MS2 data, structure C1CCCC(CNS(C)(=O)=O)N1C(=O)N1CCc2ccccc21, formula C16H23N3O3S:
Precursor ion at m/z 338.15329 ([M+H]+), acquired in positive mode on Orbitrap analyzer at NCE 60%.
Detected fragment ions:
HIGH (over 30%)	120.08123 [C8H10N+] 128.04996 [C9H6N+] 141.10287 [C7H13N2O+] 146.06071 [C9H8NO+]
MID (5 to 30%)	96.08112 [C6H10N+] 118.06559 [C8H8N+]
LOW (up to 5%)	91.05456 [C7H7+] 113.10777 [C6H13N2+]
